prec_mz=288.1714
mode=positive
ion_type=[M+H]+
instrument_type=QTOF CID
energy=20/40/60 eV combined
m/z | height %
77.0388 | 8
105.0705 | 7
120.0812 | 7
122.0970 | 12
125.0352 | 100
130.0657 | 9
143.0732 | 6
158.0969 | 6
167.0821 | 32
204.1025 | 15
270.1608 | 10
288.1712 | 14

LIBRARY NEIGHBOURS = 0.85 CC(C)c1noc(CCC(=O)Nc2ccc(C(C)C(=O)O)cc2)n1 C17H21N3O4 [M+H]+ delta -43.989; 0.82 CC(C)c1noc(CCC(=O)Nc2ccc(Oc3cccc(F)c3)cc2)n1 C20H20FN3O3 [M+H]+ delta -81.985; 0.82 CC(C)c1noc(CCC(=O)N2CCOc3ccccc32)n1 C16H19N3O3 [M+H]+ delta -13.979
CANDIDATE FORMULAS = C11H24F3N3S (-0.6 ppm), C16H21N3O2 (+2.6 ppm), C14H26NO3P (-3.2 ppm), C9H18FN9O (+8.0 ppm), C13H25N3O2S (-9.1 ppm); 14 CHNOPSFCl formulas within 10 ppm
FORMULA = C16H21N3O2
FRAGMENTS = 270.1608 C16H20N3O+, 167.0821 C8H11N2O2+, 130.0657 C9H8N+, 125.0352 C5H5N2O2+, 122.0970 C8H12N+, 120.0812 C8H10N+, 105.0705 C8H9+, 77.0388 C6H5+
NEUTRAL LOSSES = H2O (water) to 270.1608
DIAGNOSTIC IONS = 77.0388 = phenyl
GROUPS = amide; benzene ring
SMILES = N(C(=O)CCc1nc(C(C)C)no1)c1ccccc1CC
